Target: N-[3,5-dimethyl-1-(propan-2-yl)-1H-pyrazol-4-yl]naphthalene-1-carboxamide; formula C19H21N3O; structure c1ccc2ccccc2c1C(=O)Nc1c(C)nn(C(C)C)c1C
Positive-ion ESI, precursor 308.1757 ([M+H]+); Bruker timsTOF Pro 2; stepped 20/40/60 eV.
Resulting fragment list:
{110.0720, 5} [C5H8N3+]
{127.0553, 95} [C10H7+]
{129.0708, 5} [C10H9+]
{138.0670, 4} [C6H8N3O+]
{155.0504, 99} [C11H7O+]
{248.1185, 2} [C16H14N3+]
{266.1299, 85} [C16H16N3O+]
{308.1763, 100} [C19H22N3O+]
CCS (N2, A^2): 182.2
